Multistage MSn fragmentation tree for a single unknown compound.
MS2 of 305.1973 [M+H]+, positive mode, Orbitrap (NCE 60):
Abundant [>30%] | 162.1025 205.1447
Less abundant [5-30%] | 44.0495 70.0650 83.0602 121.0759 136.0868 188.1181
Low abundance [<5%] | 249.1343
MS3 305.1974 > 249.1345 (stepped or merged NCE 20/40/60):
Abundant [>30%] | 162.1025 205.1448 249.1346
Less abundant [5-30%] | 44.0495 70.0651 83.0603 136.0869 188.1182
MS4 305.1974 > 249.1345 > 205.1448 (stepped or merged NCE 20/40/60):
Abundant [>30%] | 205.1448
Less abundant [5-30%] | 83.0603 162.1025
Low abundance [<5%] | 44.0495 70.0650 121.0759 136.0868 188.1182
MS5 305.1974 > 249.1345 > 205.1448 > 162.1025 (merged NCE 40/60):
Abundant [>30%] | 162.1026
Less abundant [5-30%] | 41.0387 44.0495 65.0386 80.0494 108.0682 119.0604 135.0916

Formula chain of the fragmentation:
C16H25N4O2+ -(C4H8)-> C12H17N4O2+ -(CO2)-> C11H17N4+ -(C2H5N)-> C9H12N3+
- Which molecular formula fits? C16H24N4O2
- Putative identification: Tert-butyl 4-(6-cyclopropylpyridazin-3-yl)piperazine-1-carboxylate
- Structure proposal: CC(C)(C)OC(=O)N1CCN(c2ccc(C3CC3)nn2)CC1
